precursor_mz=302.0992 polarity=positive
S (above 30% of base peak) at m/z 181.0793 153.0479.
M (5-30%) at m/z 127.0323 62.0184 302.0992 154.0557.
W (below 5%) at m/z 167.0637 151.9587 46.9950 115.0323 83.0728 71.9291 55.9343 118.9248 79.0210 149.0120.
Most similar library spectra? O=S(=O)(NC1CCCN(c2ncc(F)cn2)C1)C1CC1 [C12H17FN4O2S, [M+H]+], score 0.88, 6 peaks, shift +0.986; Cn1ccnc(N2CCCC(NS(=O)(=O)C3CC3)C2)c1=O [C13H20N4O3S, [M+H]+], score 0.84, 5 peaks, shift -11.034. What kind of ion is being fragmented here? [M+H]+. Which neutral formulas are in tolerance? C12H19N3O2S2 (+0.2 ppm), C8H16FN3O8 (-0.7 ppm), C11H15N3O7 (+3.1 ppm); 22 CHNOPSFCl formulas within 5 ppm. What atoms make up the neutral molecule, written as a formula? C12H19N3O2S2. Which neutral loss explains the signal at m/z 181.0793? C3H7NO2S. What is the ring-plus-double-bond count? 5. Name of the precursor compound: N-[1-(5-methyl-1,3-thiazol-2-yl)piperidin-3-yl]cyclopropanesulfonamide. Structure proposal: Cc1cnc(N2CCCC(NS(=O)(=O)C3CC3)C2)s1. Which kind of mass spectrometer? Orbitrap ID-X. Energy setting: 45% (normalized).
